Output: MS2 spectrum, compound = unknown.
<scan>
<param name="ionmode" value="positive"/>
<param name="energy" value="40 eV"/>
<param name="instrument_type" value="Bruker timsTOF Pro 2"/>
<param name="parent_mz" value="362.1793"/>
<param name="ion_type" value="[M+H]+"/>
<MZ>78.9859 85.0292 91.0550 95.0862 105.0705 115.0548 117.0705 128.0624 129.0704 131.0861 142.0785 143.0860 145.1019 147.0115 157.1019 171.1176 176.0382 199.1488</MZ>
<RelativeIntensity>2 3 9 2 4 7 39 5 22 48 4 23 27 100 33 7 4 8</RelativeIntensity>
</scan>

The [M+H]+ assignment implies a neutral mass of 362.1793 - 1.0073 = 361.1720 Da.
Of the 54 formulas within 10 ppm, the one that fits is C20H27NO3S (+2.4 ppm, RDBE 8).
Which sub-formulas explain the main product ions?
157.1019 C12H13+, loss of C8H15NO3S
147.0115 C5H7O3S+, loss of C15H21N
145.1019 C11H13+, loss of C9H15NO3S
143.0860 C11H11+, loss of C9H17NO3S
131.0861 C10H11+, loss of C10H17NO3S
129.0704 C10H9+, loss of C10H19NO3S
117.0705 C9H9+, loss of C11H19NO3S
Fragment-to-structure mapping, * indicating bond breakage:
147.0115 *C(=O)C1(S(C)(=O)=O)CC1
145.1019 *C1(*)CCCCc2ccccc21
143.0860 *C1(*)CCCCc2ccccc21
131.0861 *CCCCc1ccccc1*
What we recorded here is 1'-(1-methanesulfonylcyclopropanecarbonyl)-6,7,8,9-tetrahydrospiro[benzo[7]annulene-5,3'-piperidine], with formula C20H27NO3S and SMILES CS(=O)(=O)C1(C(=O)N2CCCC3(CCCCc4ccccc43)C2)CC1.
